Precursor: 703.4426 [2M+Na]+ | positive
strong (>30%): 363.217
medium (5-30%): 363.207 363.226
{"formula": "C20H28N4O", "rdbe": "9", "instrument": "Bruker timsTOF Pro 2", "collision_energy": "40 eV", "ccs": "268.9"}
